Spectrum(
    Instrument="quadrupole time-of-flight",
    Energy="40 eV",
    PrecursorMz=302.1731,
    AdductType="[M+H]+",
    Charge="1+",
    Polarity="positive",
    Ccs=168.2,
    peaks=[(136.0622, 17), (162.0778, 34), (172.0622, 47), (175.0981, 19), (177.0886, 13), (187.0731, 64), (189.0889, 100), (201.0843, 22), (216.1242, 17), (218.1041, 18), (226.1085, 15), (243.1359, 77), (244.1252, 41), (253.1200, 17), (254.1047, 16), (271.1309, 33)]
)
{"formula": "C14H19N7O", "smiles": "CNC(=O)C1CCN(c2ncnc(-n3cccn3)c2N)CC1"}
